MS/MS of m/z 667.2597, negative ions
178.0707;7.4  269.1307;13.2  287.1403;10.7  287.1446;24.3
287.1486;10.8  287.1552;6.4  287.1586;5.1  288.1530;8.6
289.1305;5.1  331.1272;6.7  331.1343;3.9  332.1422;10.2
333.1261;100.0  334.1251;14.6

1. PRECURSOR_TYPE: [2M-H]-
2. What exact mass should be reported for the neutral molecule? 334.1329
3. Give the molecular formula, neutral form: C17H19FN2O4
4. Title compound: 1-[2-fluoro-5-(2-oxopyrrolidin-1-yl)benzoyl]piperidine-2-carboxylic acid
5. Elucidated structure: O=C(O)C1CCCCN1C(=O)c1cc(N2CCCC2=O)ccc1F
6. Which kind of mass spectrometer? Bruker timsTOF Pro 2
7. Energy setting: 40 eV
8. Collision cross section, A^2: 245.4
